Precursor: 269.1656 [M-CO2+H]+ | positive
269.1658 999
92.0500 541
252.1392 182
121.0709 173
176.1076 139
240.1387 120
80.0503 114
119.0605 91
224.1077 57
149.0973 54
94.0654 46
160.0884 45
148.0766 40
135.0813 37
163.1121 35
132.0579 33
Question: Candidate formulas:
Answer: C18H20N2O3 (+2.4 ppm), C16H17FN6 (-5.5 ppm), C11H17FN8O2 (+7.4 ppm); 36 CHNOPSFCl formulas within 10 ppm
Question: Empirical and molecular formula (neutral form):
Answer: C18H20N2O3
Question: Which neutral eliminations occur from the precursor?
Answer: H3N (ammonia) to 252.1392
Question: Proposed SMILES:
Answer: C1CN(C(C(=O)O)c2cccnc2)Cc2cc(OCC)ccc21
Question: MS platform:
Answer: Bruker timsTOF Pro 2
Question: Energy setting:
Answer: 20/40/60 eV combined
Question: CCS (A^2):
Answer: 166.6
